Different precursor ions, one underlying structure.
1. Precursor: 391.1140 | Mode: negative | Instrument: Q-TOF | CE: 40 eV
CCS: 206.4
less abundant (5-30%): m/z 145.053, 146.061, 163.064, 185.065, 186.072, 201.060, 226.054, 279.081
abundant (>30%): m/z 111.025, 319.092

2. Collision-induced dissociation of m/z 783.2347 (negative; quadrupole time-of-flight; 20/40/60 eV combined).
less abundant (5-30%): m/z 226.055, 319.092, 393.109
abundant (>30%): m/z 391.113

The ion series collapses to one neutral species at 392.1213 from 391.1140 as [M-H]-, 392.1210 from 783.2347 as [2M-H]-.
formula	C19H21FN2O4S
fragments	from the [M-H]- precursor, 319.092 C16H16FN2O2S-, 279.081 C13H15N2O3S-, 226.054 C10H12NO3S-, 163.064 C9H9NO2-, 111.025 C6H4FO-
smiles	CC(Oc1cccc(F)c1)C(=O)Nc1ccc(S(=O)(=O)NCC2CC2)cc1
